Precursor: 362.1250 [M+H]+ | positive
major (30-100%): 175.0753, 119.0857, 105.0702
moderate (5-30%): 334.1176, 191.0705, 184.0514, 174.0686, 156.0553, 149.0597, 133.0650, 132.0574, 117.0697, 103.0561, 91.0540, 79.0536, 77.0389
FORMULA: C19H15N5O3
FRAGMENTS: 175.0753 C11H11O2+, 133.0650 C9H9O+, 117.0697 C9H9+, 79.0536 C6H7+, 77.0389 C6H5+
DIAGNOSTIC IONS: 77.0389 = phenyl
SMILES: Cc1ccc2c(=O)cc(C(=O)Nc3ccc(-n4ncnn4)cc3)oc2c1C
NAME: 7,8-dimethyl-4-oxo-N-[4-(2H-1,2,3,4-tetrazol-2-yl)phenyl]-4H-chromene-2-carboxamide
INSTRUMENT: Bruker timsTOF Pro 2
COLLISION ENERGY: 40 eV
CCS: 194.9
